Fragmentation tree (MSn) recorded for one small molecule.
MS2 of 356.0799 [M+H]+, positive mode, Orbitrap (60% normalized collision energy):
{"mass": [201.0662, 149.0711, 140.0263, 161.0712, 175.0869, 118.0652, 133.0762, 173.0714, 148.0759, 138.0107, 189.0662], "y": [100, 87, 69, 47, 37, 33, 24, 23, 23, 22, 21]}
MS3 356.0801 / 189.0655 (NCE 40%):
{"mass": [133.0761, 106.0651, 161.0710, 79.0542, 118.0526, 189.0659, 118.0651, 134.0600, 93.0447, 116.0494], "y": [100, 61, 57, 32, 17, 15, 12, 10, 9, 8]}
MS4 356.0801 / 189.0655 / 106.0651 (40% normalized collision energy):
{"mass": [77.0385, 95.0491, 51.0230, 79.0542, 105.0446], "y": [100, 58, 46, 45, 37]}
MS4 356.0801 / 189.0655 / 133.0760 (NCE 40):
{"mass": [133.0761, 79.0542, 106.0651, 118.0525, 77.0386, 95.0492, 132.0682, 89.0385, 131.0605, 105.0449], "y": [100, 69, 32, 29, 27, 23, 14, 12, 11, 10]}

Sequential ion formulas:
C18H15ClN3O3+, minus C8H6ClNO gives C10H9N2O2+, minus C3HNO2 gives C7H8N+
C18H15ClN3O3+, minus C8H6ClNO gives C10H9N2O2+, minus C2O2 gives C8H9N2+
Q: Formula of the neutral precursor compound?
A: C18H14ClN3O3
Q: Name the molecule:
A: 4-(3-chlorophenyl)-8,10-dimethyl-3,4-dihydro-1H-pyrido[3',2':4,5]furo[3,2-e][1,4]diazepine-2,5-dione
Q: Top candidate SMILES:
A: Cc1cc(C)c2c3c(oc2n1)C(=O)N(c1cccc(Cl)c1)CC(=O)N3
